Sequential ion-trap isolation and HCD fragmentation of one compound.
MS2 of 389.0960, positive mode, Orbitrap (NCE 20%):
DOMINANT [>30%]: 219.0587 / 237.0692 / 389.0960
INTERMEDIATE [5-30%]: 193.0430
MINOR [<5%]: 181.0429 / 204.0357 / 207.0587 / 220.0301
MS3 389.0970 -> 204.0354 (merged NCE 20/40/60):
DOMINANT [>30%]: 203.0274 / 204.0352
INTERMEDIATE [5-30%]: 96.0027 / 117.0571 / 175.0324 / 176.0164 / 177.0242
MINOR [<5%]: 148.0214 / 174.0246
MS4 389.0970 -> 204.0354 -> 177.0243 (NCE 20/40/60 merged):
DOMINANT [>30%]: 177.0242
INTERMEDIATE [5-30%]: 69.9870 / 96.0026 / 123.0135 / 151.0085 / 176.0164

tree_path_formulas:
C19H18FN2O4S+ -(C9H10FO3)-> C10H8N2OS+ -(CHN)-> C9H7NOS+
Adduct: [M+H]+
Formula: C19H17FN2O4S
Smiles: COc1cccc2sc(N3CC(OC(=O)COc4ccc(F)cc4)C3)nc12
